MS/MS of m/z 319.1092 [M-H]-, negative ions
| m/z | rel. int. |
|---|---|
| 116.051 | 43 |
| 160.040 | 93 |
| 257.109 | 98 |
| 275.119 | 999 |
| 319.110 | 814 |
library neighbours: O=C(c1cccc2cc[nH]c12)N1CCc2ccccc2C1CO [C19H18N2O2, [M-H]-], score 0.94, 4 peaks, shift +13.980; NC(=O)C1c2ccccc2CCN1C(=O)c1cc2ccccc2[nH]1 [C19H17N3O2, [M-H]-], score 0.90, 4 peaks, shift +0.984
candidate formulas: C19H16N2O3 (+1.2 ppm), C8H19ClF2N6O3 (-3.3 ppm), C10H23Cl2FN4O2 (-5.4 ppm), C12H21FN4OS2 (+7.5 ppm); 57 CHNOPSFCl formulas within 10 ppm
formula: C19H16N2O3
fragments: 275.119 C18H15N2O-, 257.109 C18H13N2-, 160.040 C9H6NO2-, 116.051 C8H6N-
neutral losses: CO2 (carbon dioxide) to 275.119
smiles: c12ccccc1CN(C(=O)c1cccc3cc[nH]c13)C(C(=O)O)C2
instrument: Bruker timsTOF Pro 2
collision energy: 20 eV
ccs: 175.7
